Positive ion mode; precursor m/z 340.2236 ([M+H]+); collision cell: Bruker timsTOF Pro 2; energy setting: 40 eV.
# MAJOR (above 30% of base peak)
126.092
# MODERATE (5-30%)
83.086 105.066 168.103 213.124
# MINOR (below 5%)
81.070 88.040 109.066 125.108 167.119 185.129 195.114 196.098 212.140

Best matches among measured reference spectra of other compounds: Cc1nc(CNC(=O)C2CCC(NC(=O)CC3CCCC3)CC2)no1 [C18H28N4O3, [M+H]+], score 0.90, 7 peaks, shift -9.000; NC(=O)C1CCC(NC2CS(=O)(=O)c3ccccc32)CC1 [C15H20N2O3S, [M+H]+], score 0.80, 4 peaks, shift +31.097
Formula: C17H29N3O4
Proposed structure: O=C(N)C(O)CNC(=O)C1CCC(NC(=O)CC2CCCC2)CC1
